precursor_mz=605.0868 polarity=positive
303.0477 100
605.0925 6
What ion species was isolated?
[2M+H]+
Q: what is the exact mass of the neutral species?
302.0395
What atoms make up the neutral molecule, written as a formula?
C11H14N2O4S2
Rings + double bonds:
6
Which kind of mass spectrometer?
Bruker timsTOF Pro 2
Collision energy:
20 eV
Collision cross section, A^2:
215.0
